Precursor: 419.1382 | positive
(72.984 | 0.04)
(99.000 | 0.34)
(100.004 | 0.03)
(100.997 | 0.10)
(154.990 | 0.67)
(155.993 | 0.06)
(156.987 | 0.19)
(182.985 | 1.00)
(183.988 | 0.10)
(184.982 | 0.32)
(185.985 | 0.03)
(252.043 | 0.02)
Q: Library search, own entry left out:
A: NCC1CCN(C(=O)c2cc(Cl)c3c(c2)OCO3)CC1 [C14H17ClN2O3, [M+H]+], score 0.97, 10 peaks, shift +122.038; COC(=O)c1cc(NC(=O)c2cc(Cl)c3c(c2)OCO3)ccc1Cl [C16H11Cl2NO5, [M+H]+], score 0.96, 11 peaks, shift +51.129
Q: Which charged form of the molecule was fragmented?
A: [M+H]+
Q: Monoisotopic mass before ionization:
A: 418.1295
Q: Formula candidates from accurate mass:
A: C12H19F5N8OS (-3.2 ppm), C21H23ClN2O5 (+3.3 ppm), C15H18N10O3S (+6.0 ppm); 204 CHNOPSFCl formulas within 10 ppm
Q: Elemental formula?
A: C21H23ClN2O5
Q: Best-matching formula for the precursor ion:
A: C21H24ClN2O5+
Q: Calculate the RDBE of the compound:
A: 11
Q: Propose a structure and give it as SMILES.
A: COc1ccc(OCCN2CCN(C(=O)c3cc(Cl)c4c(c3)OCO4)CC2)cc1
Q: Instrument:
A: Bruker timsTOF Pro 2
Q: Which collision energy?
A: 60 eV
Q: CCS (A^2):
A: 208.8
